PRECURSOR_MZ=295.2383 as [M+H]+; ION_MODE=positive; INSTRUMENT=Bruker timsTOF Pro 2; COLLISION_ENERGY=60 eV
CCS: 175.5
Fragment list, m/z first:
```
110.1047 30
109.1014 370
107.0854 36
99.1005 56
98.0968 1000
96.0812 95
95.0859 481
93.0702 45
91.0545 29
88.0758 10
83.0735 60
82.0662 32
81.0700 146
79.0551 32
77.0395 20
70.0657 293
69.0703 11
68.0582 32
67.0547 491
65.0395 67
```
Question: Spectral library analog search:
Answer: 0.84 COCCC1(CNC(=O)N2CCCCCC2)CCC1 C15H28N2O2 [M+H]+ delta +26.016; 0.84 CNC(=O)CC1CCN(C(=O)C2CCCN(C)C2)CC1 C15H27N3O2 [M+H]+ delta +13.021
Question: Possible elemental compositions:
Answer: C17H30N2O2 (+1.0 ppm), C10H30N8S (-1.3 ppm), C14H31FN2O3 (-2.9 ppm), C12H31ClN6 (+3.9 ppm); 6 CHNOPSFCl formulas within 10 ppm
Question: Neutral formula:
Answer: C17H30N2O2
Question: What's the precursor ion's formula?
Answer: C17H31N2O2+
Question: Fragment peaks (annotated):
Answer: 109.1014 C8H13+; 98.0968 C6H12N+; 95.0859 C7H11+; 70.0657 C4H8N+; 67.0547 C5H7+
Question: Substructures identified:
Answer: amide, alcohol, tertiary amine, piperidine
Question: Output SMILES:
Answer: CN1CCC(N(CCO)C(=O)CC2CC3CCC2C3)CC1
